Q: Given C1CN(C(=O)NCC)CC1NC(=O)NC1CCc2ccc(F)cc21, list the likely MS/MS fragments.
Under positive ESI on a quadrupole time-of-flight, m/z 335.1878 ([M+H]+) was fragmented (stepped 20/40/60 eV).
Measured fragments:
68.0500 | 4% C4H6N+
70.0655 | 33% C4H8N+
84.0448 | 3% C4H6NO+
85.0399 | 29% C3H5N2O+
87.0918 | 39% C4H11N2+
96.0449 | 3% C5H6NO+
109.0456 | 12% C7H6F+
113.0717 | 65% C5H9N2O+
115.0551 | 25%
130.0986 | 6% C5H12N3O+
133.0458 | 14% C9H6F+
135.0612 | 100% C9H8F+
139.0512 | 8% C6H7N2O2+
156.0774 | 47% C6H10N3O2+
158.1297 | 88% C7H16N3O+
184.1087 | 96% C8H14N3O2+
201.1354 | 22% C8H17N4O2+
264.1504 | 3% C14H19FN3O+
290.1301 | 10% C15H17FN3O2+
335.1887 | 8% C17H24FN4O2+
CCS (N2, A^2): 177.6
